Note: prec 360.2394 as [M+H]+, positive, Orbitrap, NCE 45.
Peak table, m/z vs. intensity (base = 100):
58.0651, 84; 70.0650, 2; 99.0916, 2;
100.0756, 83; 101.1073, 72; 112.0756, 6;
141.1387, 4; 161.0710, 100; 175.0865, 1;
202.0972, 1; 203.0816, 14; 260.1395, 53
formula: C19H29N5O2
smiles: Cc1[nH]c(=O)c(C#N)c(C)c1CCC(=O)NCC(C)N1CCN(C)CC1
